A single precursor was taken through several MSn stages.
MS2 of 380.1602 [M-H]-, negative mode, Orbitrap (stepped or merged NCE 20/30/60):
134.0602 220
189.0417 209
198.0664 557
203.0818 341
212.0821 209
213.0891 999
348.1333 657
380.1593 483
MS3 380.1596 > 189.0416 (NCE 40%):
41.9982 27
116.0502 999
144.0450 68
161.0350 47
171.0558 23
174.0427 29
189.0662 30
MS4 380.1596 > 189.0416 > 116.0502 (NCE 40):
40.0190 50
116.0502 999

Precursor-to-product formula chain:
C21H22N3O4- -(C11H15N2O)-> C10H7NO3- -(C2HO3)-> C8H6N-
FORMULA	C21H23N3O4
SMILES	COC(=O)C(Cc1ccccc1)NC(=O)c1cc(C(C)C)nc2onc(C)c12
NAME	EiM08-20111
